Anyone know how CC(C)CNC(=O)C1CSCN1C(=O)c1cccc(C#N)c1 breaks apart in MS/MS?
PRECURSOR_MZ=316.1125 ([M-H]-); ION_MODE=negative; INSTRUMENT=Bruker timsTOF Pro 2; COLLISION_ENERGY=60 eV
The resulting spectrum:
mz,intensity,formula
102.035,999,C7H4N-
116.049,42,C8H6N-
116.054,33,C5H10NS-
156.031,98,C9H4N2O-
156.036,39,C6H8N2OS-
158.064,129,C7H12NOS-
169.041,83,C10H5N2O-
